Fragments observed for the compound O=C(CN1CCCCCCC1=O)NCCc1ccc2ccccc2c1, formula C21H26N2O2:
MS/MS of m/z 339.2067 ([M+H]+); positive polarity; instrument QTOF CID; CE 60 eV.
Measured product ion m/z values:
mz|Relative intensity
70.0651|6
81.0580|5
81.0699|5
83.0865|4
84.0821|5
95.0854|5
96.0814|40
99.0814|6
107.0605|3
112.1128|100
140.1074|35
168.1018|5
CCS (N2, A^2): 176.2
